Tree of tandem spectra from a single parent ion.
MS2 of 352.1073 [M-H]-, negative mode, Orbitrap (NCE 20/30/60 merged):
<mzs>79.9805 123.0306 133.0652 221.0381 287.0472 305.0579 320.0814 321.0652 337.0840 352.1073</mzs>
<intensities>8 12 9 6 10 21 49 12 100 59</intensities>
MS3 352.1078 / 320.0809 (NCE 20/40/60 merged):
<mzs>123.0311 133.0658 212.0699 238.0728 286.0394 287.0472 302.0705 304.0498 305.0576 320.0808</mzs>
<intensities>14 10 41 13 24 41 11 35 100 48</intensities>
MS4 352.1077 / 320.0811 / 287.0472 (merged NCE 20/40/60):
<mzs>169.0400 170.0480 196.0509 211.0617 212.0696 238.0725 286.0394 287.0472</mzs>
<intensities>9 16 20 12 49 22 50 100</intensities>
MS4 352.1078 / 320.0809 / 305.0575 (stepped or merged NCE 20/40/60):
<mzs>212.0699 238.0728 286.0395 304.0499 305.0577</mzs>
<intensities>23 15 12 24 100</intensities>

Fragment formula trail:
C14H18N5O4S-, minus CH4O gives C13H14N5O3S-, minus CH5O gives C12H9N5O2S-
C14H18N5O4S-, minus CH4O gives C13H14N5O3S-, minus CH3 gives C12H11N5O3S-
Question: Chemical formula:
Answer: C14H19N5O4S
Question: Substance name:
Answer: Gefapixant
Question: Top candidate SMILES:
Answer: n1cc(Oc2cc(S(N)(=O)=O)c(OC)cc2C(C)C)c(N)nc1N
